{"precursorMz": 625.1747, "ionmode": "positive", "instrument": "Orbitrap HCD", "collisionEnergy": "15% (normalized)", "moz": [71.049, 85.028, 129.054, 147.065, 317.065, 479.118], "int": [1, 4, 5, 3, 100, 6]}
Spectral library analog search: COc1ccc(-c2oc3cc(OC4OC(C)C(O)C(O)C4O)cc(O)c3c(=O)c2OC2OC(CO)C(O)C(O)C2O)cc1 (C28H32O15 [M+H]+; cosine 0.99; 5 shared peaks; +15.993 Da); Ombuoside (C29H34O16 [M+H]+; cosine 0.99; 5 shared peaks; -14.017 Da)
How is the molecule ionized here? [M+H]+
Monoisotopic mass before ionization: 624.1690
Formula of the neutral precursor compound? C28H32O16
Parent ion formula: C28H33O16+
Top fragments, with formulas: 479.118 C22H23O12+, 317.065 C16H13O7+, 129.054 C6H9O3+
Rings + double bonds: 13
Predicted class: Phenylpropanoids and polyketides > Flavonoids > Flavonoid glycosides
Classification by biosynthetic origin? Shikimates and Phenylpropanoids; Flavonoids; Flavonols
functional_groups: phenol; alcohol; methoxy; glycoside; benzene ring
Inferred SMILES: Oc1ccc(-c2oc3cc(O)cc(O)c3c(=O)c2OC2OC(COC3OC(C)C(O)C(O)C3O)C(O)C(O)C2O)cc1OC
Occurs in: Calendula officinalis, Ginkgo biloba, Artemisia capillaris and 44 more
